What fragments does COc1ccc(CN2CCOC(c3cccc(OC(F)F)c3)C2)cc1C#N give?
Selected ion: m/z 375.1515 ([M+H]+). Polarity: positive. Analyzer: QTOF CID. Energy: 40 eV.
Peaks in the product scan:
abundant [over 30%]: [146.060 [C9H8NO+]]
less abundant [5 to 30%]: [91.055 [C7H7+], 119.049 [C8H7O+]]
CCS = 196.2
